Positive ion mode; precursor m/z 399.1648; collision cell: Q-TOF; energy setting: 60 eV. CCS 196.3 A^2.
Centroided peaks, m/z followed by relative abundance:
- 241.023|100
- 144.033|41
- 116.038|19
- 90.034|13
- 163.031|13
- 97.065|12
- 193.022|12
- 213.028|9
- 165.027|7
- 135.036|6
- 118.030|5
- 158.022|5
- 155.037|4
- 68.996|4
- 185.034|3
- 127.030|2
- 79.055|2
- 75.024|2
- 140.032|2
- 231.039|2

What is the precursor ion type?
[M+H]+
Mass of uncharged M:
398.1566
Which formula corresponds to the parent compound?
C18H21F3N4O3
DBE:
9
Please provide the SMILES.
CN(C)C1(CNC(=O)c2cccc(-c3noc(C(F)(F)F)n3)c2)CCOCC1
